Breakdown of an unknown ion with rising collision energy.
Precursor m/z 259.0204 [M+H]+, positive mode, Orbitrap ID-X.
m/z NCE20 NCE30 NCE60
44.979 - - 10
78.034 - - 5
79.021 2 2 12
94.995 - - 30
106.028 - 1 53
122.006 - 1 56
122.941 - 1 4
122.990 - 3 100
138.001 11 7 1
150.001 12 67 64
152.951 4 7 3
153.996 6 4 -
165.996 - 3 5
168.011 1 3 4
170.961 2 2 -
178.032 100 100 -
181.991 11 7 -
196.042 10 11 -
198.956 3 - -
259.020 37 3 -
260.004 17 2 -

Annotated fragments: 178.032 C9H8NOS+, 150.001 C7H4NOS+, 122.006 C6H4NS+. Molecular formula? C9H10N2O3S2. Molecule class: Organoheterocyclic compounds > Benzothiazoles. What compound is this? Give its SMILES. CCOc1ccc2nc(S(N)(=O)=O)sc2c1. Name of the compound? ethoxzolamide.
